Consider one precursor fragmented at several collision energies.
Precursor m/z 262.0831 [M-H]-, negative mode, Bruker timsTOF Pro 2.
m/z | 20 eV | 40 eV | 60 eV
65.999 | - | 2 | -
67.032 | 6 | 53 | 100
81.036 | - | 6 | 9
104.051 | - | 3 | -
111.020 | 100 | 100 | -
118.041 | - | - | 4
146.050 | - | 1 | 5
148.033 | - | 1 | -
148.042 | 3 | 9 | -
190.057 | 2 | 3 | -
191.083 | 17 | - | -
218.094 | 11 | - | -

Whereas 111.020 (C4H3N2O2-) is the most intense fragment under gentle conditions, 67.032 (C3H3N2-) prevails under harsh ones.
Formula: C12H13N3O4
Name: 1-{2-[(4-methylfuran-2-yl)formamido]ethyl}-1H-imidazole-4-carboxylic acid
Smiles: Cc1coc(C(=O)NCCn2cnc(C(=O)O)c2)c1
